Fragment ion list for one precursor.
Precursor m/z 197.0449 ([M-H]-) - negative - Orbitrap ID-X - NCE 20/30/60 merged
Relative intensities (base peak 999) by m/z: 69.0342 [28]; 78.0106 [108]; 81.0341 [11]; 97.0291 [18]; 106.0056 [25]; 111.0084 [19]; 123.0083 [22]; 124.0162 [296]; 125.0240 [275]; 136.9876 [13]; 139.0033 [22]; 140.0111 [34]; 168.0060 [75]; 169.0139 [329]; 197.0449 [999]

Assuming [M-H]-, what neutral mass results? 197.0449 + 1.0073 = 198.0522 Da.
Of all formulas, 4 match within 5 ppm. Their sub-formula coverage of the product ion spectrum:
C7H12F2O2S -2.2 ppm, 90%
C9H10O5 -3.3 ppm, 100%
C5H6F4N4 -3.4 ppm, 32%
C10H11FOS +3.6 ppm, 12%
On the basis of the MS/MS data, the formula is C9H10O5 (-3.3 ppm; 5 rings and double bonds).
Fragment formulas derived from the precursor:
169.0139 C7H5O5-, loss of ethylene (C2H4); gallate
168.0060 C7H4O5-, loss of C2H5
140.0111 C6H4O4-, loss of C3H5O
125.0240 C6H5O3-, loss of C3H4O2
124.0162 C6H4O3-, loss of C3H5O2
78.0106 C5H2O-, loss of C4H7O4
Structural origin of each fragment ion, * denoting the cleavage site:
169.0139 *OC(=O)c1cc(O)c(O)c(O)c1
168.0060 *OC(=O)c1cc(O)c(O)c(O)c1
125.0240 *c1cc(O)c(O)c(O)c1
124.0162 *c1cc(O)c(O)c(O)c1
Classification: Benzenoids > Benzene and substituted derivatives > Benzoic acids and derivatives
Which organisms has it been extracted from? Terminalia chebula, Haematoxylum campechianum, Toona sinensis, Rhus chinensis and 16 more
Hit: Ethyl gallate, C9H10O5, CCOC(=O)c1cc(O)c(O)c(O)c1
Positional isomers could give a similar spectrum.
